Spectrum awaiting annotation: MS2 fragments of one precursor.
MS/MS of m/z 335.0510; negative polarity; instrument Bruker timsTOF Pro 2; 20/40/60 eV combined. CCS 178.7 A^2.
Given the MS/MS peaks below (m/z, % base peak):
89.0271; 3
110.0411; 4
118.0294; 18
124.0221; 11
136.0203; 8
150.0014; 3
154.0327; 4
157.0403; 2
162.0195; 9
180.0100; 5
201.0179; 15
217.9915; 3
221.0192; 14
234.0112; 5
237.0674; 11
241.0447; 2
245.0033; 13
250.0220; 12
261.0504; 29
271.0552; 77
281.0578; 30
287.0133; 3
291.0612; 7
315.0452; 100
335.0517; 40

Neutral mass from [M-H]-: 335.0510 + 1.0073 = 336.0583 Da.
Considering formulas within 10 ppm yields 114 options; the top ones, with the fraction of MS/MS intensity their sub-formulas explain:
C15H13FN2O4S +0.8 ppm, 100%
C14H11F2N4O2P -1.5 ppm, 94%
C10H8F4N6O3 -3.3 ppm, 98%
best_formula=C15H13FN2O4S ppm_error=+0.8 rdbe=10
With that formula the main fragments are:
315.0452 C15H11N2O4S-, loss of hydrogen fluoride (FH)
271.0552 C14H11N2O2S-, loss of CHFO2
261.0504 C13H10FN2OS-, loss of C2H2O3
221.0192 C10H6FN2OS-, loss of C5H6O3
118.0294 C7H4NO-, loss of C8H8FNO3S
Fragments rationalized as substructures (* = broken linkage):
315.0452 *c1ccc(C(=O)O)cc1NC(=O)c1cnc(C2CCCO2)s1
271.0552 *c1ccc(*)c(NC(=O)c2cnc(C3CCCO3)s2)c1
221.0192 *c1ccc(F)c(NC(=O)c2cnc(*)s2)c1
Top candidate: 4-fluoro-3-[2-(oxolan-2-yl)-1,3-thiazole-5-amido]benzoic acid, C15H13FN2O4S, SMILES O=C(O)c1ccc(F)c(NC(=O)c2cnc(C3CCCO3)s2)c1
Closely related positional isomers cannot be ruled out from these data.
